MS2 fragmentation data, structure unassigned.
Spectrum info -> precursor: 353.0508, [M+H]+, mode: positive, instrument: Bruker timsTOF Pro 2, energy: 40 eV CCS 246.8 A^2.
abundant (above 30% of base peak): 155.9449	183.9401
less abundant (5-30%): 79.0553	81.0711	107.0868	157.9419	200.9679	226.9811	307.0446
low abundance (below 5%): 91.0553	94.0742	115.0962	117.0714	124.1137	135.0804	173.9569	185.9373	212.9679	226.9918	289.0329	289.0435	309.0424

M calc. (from [M+H]+): 353.0508 - 1.0073 = 352.0435 Da
Elemental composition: C15H17BrN2O3, +3.6 ppm, RDBE 8.
Annotated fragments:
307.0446 C14H16BrN2O+, loss of formic acid (or H2O + CO) (CH2O2)
183.9401 C6H3BrNO+, loss of C9H15NO2
155.9449 C5H3BrN+, loss of C10H15NO3
107.0868 C8H11+, loss of C7H7BrN2O3
79.0553 C6H7+, loss of C9H11BrN2O3
Rough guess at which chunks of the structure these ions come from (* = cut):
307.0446 *C1CC2CCCCC2N1C(=O)c1ccc(Br)cn1
183.9401 *C(=O)c1ccc(Br)cn1
155.9449 *c1ccc(Br)cn1
79.0553 *C1CCCCC1*
Top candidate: 1-(5-bromopyridine-2-carbonyl)-octahydro-1H-indole-2-carboxylic acid, C15H17BrN2O3, SMILES O=C(O)C1CC2CCCCC2N1C(=O)c1ccc(Br)cn1
No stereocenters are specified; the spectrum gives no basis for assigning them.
